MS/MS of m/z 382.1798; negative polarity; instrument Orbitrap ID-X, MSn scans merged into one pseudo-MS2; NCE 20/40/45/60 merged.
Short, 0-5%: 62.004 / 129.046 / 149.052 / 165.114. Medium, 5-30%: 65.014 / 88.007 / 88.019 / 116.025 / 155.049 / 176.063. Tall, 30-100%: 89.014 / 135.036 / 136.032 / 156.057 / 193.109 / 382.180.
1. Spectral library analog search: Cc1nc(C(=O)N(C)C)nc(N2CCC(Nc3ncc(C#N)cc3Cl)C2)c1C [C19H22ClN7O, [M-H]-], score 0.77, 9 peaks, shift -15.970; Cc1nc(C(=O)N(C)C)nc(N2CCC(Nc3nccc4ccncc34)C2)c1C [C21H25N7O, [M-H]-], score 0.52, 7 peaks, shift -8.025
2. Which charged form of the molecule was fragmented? [M-H]-
3. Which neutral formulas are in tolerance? C19H22FN7O (+0.2 ppm), C11H23F6N7O (+0.6 ppm), C18H29N3O4S (-2.1 ppm), C11H29N9O2S2 (-3.9 ppm); 33 CHNOPSFCl formulas within 5 ppm
4. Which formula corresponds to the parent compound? C19H22FN7O
5. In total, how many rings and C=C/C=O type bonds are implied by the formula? 12
6. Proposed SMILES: Cc1nc(C(=O)N(C)C)nc(N2CCC(Nc3ncc(C#N)cc3F)C2)c1C
